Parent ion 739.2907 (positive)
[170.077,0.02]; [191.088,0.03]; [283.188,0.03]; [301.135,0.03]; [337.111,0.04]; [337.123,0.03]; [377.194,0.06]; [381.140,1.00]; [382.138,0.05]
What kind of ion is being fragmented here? [2M+Na]+. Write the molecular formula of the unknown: C17H21F3N2O3. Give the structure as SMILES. CC(O)C(NC(=O)C1CC1)C(=O)N(C)Cc1ccccc1C(F)(F)F. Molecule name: 2-(cyclopropylformamido)-3-hydroxy-N-methyl-N-{[2-(trifluoromethyl)phenyl]methyl}butanamide. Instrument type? Bruker timsTOF Pro 2. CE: 60 eV. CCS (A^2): 256.7.
